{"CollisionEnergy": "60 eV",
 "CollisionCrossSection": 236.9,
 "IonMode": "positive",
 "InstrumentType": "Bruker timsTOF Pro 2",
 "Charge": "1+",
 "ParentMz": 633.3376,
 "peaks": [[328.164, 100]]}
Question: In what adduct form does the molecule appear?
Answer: [2M+Na]+
Question: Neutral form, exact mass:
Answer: 305.1739
Question: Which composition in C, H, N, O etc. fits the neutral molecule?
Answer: C16H23N3O3
